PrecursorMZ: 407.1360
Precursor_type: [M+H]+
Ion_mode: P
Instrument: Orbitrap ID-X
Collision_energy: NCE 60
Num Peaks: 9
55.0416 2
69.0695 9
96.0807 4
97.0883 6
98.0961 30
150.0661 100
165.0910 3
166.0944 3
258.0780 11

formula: C16H21F3N4O3S
smiles: c12ccc(OCC3CCN(S(=O)(=O)CCC(F)(F)F)CC3)nn1cc(C)n2
